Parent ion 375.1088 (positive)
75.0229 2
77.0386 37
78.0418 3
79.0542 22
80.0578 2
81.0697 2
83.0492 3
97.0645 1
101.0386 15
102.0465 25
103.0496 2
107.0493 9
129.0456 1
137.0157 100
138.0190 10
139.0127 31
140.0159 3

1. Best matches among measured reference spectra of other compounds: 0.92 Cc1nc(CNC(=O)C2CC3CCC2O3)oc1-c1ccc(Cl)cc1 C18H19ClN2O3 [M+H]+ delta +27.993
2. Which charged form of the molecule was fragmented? [M+H]+
3. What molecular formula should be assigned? C19H19ClN2O4
4. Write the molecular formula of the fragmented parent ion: C19H20ClN2O4+
5. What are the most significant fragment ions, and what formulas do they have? 107.0493 C7H7O+; 79.0542 C6H7+; 77.0386 C6H5+
6. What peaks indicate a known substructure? 77.0386 = phenyl
7. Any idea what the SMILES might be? Cc1nc(CNC(=O)C2CC3(C2)CC3C(=O)O)oc1-c1ccc(Cl)cc1
8. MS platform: Bruker timsTOF Pro 2
9. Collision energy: 60 eV
10. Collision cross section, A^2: 188.3
